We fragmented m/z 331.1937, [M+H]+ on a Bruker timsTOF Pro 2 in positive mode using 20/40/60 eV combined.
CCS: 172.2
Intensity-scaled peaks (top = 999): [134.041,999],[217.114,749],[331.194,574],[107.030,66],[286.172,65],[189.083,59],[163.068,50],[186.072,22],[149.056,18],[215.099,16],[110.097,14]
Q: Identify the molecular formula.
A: C18H23FN4O
Q: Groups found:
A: amide, tertiary amine, nitrile, benzene ring, piperidine, pyrrolidine, aryl fluoride
Q: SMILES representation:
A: N#Cc1cc(F)ccc1CN1CCC(N2CCCC2C(N)=O)CC1
